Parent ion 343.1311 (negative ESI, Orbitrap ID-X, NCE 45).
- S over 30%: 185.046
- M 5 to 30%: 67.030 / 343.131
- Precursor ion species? [M-H]-
- Assigned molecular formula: C19H16N6O
- Precursor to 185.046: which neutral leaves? C10H10N2
- Identify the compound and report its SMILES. O=C(Nc1cc(-c2ccncc2)[nH]n1)c1ccc(Cn2cccn2)cc1
